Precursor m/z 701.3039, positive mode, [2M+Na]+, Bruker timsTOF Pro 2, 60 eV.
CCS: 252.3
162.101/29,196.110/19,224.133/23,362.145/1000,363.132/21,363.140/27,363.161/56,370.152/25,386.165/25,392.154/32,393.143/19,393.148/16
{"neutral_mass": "339.1583", "formula": "C19H21N3O3", "rdbe": "11", "name": "3-[(2-methylcyclopropyl)formamido]-N-[3-(pyridin-4-yloxy)phenyl]propanamide", "smiles": "CC1CC1C(=O)NCCC(=O)Nc1cccc(Oc2ccncc2)c1"}
